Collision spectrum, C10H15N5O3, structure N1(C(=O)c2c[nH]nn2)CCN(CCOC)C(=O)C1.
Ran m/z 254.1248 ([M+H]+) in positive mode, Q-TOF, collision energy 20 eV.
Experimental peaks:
strong (>30%): 222.0990 [C9H12N5O2+]
medium (5-30%): 166.0980 170.1293 194.0939 125.0713 [C6H9N2O+] 70.0294 [C3H4NO+] 164.0823 113.0714 [C5H9N2O+]
Collision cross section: 157.7
